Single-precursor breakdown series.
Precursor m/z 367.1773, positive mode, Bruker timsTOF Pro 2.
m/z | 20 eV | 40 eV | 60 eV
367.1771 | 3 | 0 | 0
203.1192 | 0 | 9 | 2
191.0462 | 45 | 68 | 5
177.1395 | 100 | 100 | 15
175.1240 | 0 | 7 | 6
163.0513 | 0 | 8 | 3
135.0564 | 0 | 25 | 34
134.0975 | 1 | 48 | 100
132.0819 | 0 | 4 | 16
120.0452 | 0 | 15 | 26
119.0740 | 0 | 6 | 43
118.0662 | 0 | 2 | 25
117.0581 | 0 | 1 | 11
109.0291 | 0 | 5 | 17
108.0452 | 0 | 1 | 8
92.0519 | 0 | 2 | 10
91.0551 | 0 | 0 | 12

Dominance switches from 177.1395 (C11H17N2+) to 134.0975 (C9H12N+) across the collision energy range.
Fragmented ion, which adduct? [M+H]+
Suggest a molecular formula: C20H22N4O3
So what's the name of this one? N-[5-(2-methylfuran-3-yl)-1,2-oxazol-3-yl]-4-(2-methylphenyl)piperazine-1-carboxamide
Q: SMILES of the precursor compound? Cc1ccccc1N1CCN(C(=O)Nc2cc(-c3ccoc3C)on2)CC1
